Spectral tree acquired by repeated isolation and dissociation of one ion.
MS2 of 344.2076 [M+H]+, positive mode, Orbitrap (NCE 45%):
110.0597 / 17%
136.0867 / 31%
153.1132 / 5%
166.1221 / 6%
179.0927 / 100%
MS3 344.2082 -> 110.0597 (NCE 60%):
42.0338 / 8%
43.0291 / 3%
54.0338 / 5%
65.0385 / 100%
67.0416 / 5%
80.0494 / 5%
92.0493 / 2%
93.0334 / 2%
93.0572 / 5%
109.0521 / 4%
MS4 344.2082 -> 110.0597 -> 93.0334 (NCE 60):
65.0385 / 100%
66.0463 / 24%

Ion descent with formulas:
C18H26N5O2+ -(C12H18N4O)-> C6H8NO+ -(H3N)-> C6H5O+
{"formula": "C18H25N5O2", "smiles": "c1(OCC(C)C)cccc(NC(=O)NC2CCc3nc(C)nn3C2)c1"}
